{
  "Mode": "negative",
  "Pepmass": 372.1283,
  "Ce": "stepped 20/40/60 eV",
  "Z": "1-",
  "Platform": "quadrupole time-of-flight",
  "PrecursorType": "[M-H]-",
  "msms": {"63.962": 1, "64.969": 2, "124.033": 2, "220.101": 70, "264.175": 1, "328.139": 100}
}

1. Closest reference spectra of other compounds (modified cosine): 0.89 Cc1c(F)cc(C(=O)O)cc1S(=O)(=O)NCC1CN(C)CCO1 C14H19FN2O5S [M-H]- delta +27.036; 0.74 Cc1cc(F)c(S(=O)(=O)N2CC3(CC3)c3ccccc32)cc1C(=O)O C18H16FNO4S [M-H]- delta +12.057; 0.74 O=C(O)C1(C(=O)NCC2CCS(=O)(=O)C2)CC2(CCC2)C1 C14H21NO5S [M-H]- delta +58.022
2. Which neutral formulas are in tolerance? C20H21ClFN3O (-0.4 ppm), C17H24FNO5S (-0.9 ppm), C15H18F3N5O3 (-1.6 ppm), C18H20FN5OS (-4.5 ppm), C17H25Cl2N3O2 (+8.6 ppm); 89 CHNOPSFCl formulas within 10 ppm
3. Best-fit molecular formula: C17H24FNO5S
4. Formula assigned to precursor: C17H23FNO5S-
5. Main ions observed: 328.139 C16H23FNO3S-, 220.101 C9H18NO3S-
6. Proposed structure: Cc1cc(C(=O)O)c(F)c(S(=O)(=O)N2CCC(OCC(C)C)CC2)c1
